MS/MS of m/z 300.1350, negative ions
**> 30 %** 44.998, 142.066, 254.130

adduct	[M+HCOO]-
neutral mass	255.1372
formula	C15H17N3O
rdbe	9
smiles	O=C(Nc1cccc2ccccc12)NC1CCNC1
instrument	Orbitrap ID-X
collision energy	20% (normalized)
